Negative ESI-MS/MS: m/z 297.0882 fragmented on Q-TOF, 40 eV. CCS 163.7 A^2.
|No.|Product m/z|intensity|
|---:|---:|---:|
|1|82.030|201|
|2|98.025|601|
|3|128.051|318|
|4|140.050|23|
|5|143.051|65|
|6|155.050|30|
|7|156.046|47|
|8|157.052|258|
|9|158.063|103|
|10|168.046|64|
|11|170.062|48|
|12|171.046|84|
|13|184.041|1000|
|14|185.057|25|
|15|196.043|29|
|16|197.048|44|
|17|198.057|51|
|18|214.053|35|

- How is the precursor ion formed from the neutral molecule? [M-H]-
- Neutral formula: C16H14N2O4
- Peak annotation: 184.041 C11H6NO2-; 128.051 C9H6N-; 98.025 C4H4NO2-
- Please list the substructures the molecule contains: amide; phenol; benzene ring
- Can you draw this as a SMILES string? Cc1cc(OCC(=O)Nc2ccc(O)c3ccccc23)no1
